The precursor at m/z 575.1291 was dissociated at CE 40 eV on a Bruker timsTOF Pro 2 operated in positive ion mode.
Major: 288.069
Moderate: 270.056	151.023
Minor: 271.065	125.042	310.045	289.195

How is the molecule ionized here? [2M+H]+. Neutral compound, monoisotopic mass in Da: 287.0616. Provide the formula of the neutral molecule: C15H13NO3S. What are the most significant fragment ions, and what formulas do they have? 288.069 C15H14NO3S+. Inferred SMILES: O=C(O)c1cccc(NC(=O)c2cc3c(s2)CCC3)c1. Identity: 3-{4H,5H,6H-cyclopenta[b]thiophene-2-amido}benzoic acid.
